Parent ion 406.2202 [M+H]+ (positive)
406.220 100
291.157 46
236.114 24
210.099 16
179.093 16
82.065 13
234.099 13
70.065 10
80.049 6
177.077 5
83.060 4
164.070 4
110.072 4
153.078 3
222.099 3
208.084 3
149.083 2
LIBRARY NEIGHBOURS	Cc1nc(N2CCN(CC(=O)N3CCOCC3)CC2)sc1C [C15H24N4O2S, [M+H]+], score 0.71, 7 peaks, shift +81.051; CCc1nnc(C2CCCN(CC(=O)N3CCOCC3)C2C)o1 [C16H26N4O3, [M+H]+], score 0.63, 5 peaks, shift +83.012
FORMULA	C18H27N7O4
FRAGMENTS	291.157 C13H19N6O2+; 236.114 C10H14N5O2+; 234.099 C10H12N5O2+; 210.099 C8H12N5O2+; 177.077 C8H9N4O+; 82.065 C5H8N+; 80.049 C5H6N+; 70.065 C4H8N+
SMILES	Cn1c(=O)c2c(nc(N3CCN(CC(=O)N4CCOCC4)CC3)n2C)n(C)c1=O
INSTRUMENT	Bruker timsTOF Pro 2
COLLISION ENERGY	20/40/60 eV combined
CCS	197.2
